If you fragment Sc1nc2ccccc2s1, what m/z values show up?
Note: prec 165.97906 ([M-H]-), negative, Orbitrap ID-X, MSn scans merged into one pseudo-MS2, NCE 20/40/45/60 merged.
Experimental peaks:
[165.97885,63] [C7H4NS2-]; [134.00679,100] [C7H4NS-]; [102.03463,3]; [57.97539,50]
